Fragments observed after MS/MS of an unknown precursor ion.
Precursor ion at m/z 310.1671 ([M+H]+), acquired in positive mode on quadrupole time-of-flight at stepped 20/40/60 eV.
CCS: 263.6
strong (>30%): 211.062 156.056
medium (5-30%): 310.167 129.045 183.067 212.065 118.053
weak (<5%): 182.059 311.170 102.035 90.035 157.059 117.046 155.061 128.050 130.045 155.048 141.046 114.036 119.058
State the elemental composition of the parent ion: C17H20N5O+
What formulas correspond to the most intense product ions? 211.062 C11H7N4O+, 183.067 C10H7N4+, 156.056 C9H6N3+, 90.035 C6H4N+
Fragment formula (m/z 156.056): C9H6N3+
What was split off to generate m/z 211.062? C6H13N
Formula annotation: C17H19N5O
In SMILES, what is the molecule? c1cc(C(=O)N(CC)CC(=C)C)ccc1-n1ncc(C#N)c1N
